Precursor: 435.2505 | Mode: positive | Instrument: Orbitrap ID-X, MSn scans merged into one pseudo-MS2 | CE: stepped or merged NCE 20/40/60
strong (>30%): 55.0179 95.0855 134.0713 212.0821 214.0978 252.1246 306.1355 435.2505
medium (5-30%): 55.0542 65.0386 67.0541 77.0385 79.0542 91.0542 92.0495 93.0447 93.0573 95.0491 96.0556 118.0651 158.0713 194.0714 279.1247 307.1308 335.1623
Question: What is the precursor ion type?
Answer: [M+H]+
Question: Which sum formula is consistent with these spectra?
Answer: C24H30N6O2
Question: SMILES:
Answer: C(C)c1cnn2c(Nc3cccc(NC(=O)C=C)c3)cc(N3CCCCC3CCO)nc12
Question: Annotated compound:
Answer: CDK12-IN-E9
